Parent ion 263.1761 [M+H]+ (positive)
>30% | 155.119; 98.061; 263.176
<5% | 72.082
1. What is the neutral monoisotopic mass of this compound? 262.1681
2. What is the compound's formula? C15H22N2O2
3. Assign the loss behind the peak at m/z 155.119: C7H8O
4. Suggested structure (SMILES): Cc1cccc(OCC(C)NC(=O)N2CCCC2)c1
5. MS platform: Bruker timsTOF Pro 2
6. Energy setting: 20 eV
7. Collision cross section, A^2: 167.2
